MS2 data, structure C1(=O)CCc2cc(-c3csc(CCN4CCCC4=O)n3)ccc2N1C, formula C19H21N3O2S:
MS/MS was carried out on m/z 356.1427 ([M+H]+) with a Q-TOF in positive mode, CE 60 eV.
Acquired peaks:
271.090 : 100
162.038 : 67
217.069 : 65
176.053 : 58
215.064 : 54
174.092 : 53
163.045 : 38
174.038 : 32
216.071 : 27
142.065 : 24
185.084 : 20
164.053 : 20
218.067 : 18
229.079 : 17
149.032 : 17
202.058 : 15
Collision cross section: 189.8
